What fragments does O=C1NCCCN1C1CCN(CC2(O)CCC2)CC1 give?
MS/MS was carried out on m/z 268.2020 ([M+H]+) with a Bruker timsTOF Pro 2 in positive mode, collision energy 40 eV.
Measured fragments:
strong (>30%): 84.0815 [C5H10N+] 122.0969 [C8H12N+] 139.0872 [C7H11N2O+] 167.1185 [C9H15N2O+] 168.1387 [C10H18NO+]
medium (5-30%): 67.0552 [C5H7+] 82.0661 [C5H8N+] 96.0814 [C6H10N+] 101.0716 [C4H9N2O+] 140.1075 [C8H14NO+] 150.1282 [C10H16N+] 153.1029 [C8H13N2O+] 166.1230 [C10H16NO+] 222.1607 [C12H20N3O+] 268.2032 [C14H26N3O2+]
weak (<5%): 94.0659 [C6H8N+]
